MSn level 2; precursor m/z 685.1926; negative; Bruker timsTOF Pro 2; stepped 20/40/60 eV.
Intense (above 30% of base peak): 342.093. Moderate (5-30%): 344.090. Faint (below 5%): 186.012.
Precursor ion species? [2M-H]-. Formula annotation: C16H19ClFNO4. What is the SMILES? Cc1ccc(C(=O)NCC(C(=O)O)C2CCOCC2)c(F)c1Cl.
